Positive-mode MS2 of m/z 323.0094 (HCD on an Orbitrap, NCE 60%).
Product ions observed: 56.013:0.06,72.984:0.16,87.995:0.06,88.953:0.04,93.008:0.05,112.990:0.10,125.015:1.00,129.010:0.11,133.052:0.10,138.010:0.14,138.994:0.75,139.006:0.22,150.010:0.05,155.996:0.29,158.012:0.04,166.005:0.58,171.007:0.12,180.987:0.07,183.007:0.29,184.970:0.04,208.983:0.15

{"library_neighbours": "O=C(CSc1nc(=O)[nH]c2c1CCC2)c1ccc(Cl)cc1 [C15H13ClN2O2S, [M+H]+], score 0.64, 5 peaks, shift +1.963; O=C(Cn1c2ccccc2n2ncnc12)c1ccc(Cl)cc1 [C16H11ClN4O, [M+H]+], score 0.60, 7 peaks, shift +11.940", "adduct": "[M+H]+", "formula": "C13H8Cl2N4O2", "precursor_ion": "C13H9Cl2N4O2+", "smiles": "n12nc(Cl)ccc1nn(CC(=O)c1ccc(Cl)cc1)c2=O"}
